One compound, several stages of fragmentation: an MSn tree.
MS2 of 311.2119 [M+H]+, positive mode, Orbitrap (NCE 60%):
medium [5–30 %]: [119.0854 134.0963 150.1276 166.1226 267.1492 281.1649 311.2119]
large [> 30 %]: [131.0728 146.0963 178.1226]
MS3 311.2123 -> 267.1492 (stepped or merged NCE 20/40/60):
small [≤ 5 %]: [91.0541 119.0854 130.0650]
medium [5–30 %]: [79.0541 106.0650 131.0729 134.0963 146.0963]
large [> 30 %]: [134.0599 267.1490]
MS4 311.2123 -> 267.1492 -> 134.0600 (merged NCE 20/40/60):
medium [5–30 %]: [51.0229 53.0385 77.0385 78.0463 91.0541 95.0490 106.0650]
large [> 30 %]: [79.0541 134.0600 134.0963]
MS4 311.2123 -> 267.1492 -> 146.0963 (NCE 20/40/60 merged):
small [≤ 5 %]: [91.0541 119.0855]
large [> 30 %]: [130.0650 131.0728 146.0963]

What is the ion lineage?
C20H27N2O+ -(C3H8)-> C17H19N2O+ -(C9H11N)-> C8H8NO+
C20H27N2O+ -(C3H8)-> C17H19N2O+ -(C7H7NO)-> C10H12N+
{"formula": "C20H26N2O", "smiles": "CCN(CC)c1ccc(C=Nc2c(C)cc(C)cc2C)c(O)c1", "name": "5-(diethylamino)-2-[(mesitylimino)methyl]phenol"}
